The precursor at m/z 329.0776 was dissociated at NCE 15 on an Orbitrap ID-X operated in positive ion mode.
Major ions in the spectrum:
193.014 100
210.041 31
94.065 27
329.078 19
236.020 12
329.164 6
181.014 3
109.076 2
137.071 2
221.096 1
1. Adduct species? [M+H]+
2. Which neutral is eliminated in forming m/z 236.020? C6H7N
3. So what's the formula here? C17H16N2OS2
4. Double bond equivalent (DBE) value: 11
5. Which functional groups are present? urea, benzene ring, thiophene
6. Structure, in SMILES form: O=C(NCCc1ccc(-c2cccs2)s1)Nc1ccccc1
